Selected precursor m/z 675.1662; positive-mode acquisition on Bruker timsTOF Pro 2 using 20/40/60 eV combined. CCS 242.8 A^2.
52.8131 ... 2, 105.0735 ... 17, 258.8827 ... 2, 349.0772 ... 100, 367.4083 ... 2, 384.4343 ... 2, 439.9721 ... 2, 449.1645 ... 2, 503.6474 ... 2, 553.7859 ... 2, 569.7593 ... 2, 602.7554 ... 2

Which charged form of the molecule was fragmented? [2M+Na]+
Which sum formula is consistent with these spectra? C13H18N4O2S2
Compound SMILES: O=S(C)(=O)NCCSc1nnc(-c2ccc(C)cc2)n1C
